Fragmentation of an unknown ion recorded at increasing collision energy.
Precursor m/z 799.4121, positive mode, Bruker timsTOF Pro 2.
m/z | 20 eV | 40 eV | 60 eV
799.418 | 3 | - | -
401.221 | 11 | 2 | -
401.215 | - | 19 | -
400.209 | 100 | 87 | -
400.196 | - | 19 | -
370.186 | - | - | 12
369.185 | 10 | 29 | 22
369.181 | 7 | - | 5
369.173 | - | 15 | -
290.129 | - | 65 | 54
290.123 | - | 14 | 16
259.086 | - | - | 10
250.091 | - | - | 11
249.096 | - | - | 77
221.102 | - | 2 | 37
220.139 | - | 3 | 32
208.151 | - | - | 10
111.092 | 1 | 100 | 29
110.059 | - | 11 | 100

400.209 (C19H26N7O3+) dominates at low energy and 110.059 (C6H8NO+) at high energy.
{"adduct": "[2M+H]+", "fragments": "400.209 C19H26N7O3+; 111.092 C6H11N2+; 110.059 C6H8NO+", "formula": "C19H25N7O3", "smiles": "Cc1nn(C)c(C)c1C1C(CNc2c(C#N)c(=O)n(C)c(=O)n2C)CC(=O)N1C"}
